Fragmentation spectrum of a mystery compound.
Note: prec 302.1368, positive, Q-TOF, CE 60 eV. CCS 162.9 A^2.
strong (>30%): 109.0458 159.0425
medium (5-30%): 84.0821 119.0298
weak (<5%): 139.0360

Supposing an [M+H]+ ion, M works out to 302.1368 - 1.0073 = 301.1295 Da.
34 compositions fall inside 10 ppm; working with C15H18F3NO2 (+1.9 ppm; RDBE 6).
So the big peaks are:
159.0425 C8H6F3+, loss of C7H13NO2
84.0821 C5H10N+, loss of C10H9F3O2
Give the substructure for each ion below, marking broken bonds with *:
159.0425 *Cc1ccc(C(F)(F)F)cc1
84.0821 *CN1CCCC1*
Best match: (2R)-1-{3-[4-(trifluoromethyl)phenyl]propyl}pyrrolidine-2-carboxylic acid (C15H18F3NO2), SMILES O=C(O)C1CCCN1CCCc1ccc(C(F)(F)F)cc1
